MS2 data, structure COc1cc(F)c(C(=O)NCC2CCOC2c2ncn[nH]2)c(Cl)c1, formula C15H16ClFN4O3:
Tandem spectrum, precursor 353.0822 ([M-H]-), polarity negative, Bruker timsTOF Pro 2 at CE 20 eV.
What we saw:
<peaks>
mz:159.002 ab:137 <C7H5ClFO->
mz:193.073 ab:948 <C8H9N4O2->
mz:333.077 ab:106 <C15H14ClN4O3->
mz:353.083 ab:999 <C15H15ClFN4O3->
</peaks>
Ion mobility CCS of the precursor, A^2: 180.7
